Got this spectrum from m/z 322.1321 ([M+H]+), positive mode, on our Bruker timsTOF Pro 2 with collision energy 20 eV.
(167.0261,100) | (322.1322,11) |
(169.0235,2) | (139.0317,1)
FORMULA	C16H20ClN3O2
FRAGMENTS	167.0261 C9H8ClO+
RDBE	8
SMILES	Cc1cc(C(=O)N2CCC3C(C2)NC(=O)N3C)c(C)cc1Cl
